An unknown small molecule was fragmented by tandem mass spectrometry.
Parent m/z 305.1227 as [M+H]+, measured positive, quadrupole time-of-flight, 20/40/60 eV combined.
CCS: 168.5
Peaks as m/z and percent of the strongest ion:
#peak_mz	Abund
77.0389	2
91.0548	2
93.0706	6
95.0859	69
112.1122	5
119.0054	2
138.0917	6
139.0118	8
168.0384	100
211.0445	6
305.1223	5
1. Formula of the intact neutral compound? C12H15F3N4O2
2. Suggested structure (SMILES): C1CC=CCCC1NC(=O)NCc1nc(C(F)(F)F)no1
